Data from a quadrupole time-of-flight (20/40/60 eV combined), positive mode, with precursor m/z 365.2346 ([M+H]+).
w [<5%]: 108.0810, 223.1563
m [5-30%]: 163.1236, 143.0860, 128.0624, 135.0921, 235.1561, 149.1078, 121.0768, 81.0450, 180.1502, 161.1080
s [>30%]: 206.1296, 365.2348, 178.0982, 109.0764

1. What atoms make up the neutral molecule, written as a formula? C22H28N4O
2. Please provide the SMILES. CCn1cc(C2CCN(C(=O)NC3C4CCc5ccccc5C43)CC2)cn1
3. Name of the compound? N-{1H,1aH,2H,3H,7bH-cyclopropa[a]naphthalen-1-yl}-4-(1-ethyl-1H-pyrazol-4-yl)piperidine-1-carboxamide
